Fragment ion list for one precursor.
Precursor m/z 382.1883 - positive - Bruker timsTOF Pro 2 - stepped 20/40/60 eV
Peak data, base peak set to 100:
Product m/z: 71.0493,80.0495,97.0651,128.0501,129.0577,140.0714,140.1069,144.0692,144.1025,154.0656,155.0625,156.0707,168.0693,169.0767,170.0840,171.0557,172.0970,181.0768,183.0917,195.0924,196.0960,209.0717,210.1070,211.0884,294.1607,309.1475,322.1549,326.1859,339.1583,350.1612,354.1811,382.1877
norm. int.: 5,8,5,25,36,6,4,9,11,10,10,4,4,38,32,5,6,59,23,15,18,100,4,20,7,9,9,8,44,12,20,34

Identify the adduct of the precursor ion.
[M+H]+
What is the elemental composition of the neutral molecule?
C20H23N5O3
Structure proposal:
COCC1CC(OC)CN1C(=O)c1nnn(-c2cccc3cccnc23)c1C
